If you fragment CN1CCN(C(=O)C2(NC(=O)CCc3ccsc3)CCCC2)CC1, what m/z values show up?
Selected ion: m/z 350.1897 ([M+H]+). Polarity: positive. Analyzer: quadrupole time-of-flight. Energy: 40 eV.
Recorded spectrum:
**STRONG (30-100%)** 84.0818 [C5H10N+] 101.1083 [C5H13N2+]
**MEDIUM (5-30%)** 111.0269 [C6H7S+] 222.0954 [C12H16NOS+] 97.0116 [C5H5S+]
**WEAK (0-5%)** 99.0929 [C5H11N2+]
CCS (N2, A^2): 177.0
